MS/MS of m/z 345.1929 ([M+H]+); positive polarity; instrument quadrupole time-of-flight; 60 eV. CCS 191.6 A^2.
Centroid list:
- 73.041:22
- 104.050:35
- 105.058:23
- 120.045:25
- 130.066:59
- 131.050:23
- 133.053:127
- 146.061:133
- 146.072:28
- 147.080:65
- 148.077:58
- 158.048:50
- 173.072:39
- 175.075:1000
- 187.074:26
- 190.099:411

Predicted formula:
C18H24N4O3
2D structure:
COc1ccccc1-c1cc(NC(=O)CNC(=O)CC(C)(C)C)[nH]n1
So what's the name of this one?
N-({[3-(2-methoxyphenyl)-1H-pyrazol-5-yl]carbamoyl}methyl)-3,3-dimethylbutanamide
